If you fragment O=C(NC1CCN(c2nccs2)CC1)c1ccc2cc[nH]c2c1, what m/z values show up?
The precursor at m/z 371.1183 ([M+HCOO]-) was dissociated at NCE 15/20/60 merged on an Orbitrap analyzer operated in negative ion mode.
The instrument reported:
m/z;intensity;annotation
44.998;8;
116.050;63;C8H6N-
159.056;8;
267.124;3;
325.113;100;C17H17N4OS-
